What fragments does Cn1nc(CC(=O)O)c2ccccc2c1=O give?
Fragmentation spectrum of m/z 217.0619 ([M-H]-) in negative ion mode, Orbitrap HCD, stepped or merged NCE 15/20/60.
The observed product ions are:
102.0345 = 93
131.0371 = 86
146.0607 = 123
158.0480 = 104
173.0716 = 1000
